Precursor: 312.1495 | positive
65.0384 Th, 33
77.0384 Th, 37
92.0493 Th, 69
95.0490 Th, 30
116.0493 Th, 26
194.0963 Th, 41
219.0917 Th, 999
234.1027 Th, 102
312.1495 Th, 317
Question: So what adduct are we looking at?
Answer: [M+H]+
Question: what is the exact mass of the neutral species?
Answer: 311.1422
Question: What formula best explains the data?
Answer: C21H17N3
Question: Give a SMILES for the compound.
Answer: Cc1ccc2nc(-c3ccccc3)nc(-c3ccc(N)cc3)c2c1
Question: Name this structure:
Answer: 4-(6-methyl-2-phenylquinazolin-4-yl)aniline
Question: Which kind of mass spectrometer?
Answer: Orbitrap ID-X
Question: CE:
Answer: 60% (normalized)
